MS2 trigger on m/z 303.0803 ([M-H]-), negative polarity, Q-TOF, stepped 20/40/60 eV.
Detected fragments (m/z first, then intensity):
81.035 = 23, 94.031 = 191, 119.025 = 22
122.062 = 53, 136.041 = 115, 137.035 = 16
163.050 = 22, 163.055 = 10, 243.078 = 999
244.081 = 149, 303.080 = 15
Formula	C15H16N2O3S
Smiles	S1CCN(C(=O)c2cccnc2O)C(c2ccc(C)o2)C1
